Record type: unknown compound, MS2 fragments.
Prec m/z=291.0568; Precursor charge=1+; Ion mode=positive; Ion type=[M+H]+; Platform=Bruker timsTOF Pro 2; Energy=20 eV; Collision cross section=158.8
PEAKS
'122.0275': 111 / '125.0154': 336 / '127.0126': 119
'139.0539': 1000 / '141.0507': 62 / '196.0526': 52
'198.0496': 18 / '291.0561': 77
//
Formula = C11H15ClN2O3S
Smiles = CS(=O)(=O)NCCNC(=O)Cc1ccccc1Cl
